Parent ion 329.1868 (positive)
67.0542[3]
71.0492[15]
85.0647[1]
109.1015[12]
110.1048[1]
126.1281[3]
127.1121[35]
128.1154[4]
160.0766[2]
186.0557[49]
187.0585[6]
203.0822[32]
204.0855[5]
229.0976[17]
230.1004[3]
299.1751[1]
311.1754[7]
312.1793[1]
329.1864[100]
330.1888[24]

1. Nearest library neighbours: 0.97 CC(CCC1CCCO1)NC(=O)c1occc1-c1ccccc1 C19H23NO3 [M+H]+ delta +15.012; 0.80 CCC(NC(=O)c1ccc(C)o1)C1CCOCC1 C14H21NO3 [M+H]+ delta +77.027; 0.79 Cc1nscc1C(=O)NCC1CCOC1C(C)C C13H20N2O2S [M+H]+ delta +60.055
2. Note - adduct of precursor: [M+H]+
3. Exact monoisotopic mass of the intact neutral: 328.1787
4. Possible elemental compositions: C16H25FN2O4 (-1.0 ppm), C19H24N2O3 (+2.5 ppm), C16H28ClF3O (+4.4 ppm); 39 CHNOPSFCl formulas within 10 ppm
5. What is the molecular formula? C19H24N2O3
6. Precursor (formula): C19H25N2O3+
7. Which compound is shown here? 5-(4-methylphenyl)-N-[4-(oxolan-2-yl)butan-2-yl]-1,3-oxazole-4-carboxamide
8. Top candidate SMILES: Cc1ccc(-c2ocnc2C(=O)NC(C)CCC2CCCO2)cc1
9. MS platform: Bruker timsTOF Pro 2
10. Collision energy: 20 eV
11. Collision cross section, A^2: 179.3
